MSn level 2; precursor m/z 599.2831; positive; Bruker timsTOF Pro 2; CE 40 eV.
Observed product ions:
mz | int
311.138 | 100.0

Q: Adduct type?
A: [2M+Na]+
Q: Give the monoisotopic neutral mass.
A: 288.1474
Q: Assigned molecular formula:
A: C16H20N2O3
Q: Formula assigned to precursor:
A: C32H40N4NaO6+
Q: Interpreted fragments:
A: 311.138 C16H20N2NaO3+
